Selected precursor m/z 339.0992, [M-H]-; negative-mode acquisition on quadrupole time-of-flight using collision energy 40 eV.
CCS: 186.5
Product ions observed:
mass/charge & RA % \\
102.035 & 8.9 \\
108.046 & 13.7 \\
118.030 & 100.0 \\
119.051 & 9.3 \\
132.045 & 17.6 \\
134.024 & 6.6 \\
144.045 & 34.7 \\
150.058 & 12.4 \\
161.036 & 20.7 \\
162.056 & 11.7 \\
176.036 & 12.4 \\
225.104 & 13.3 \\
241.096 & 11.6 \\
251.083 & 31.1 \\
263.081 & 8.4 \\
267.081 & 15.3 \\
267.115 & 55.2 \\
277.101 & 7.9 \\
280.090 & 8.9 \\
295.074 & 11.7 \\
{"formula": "C18H16N2O5", "smiles": "CC1Oc2c(cccc2C(=O)NCc2cccc(C(=O)O)c2)NC1=O"}
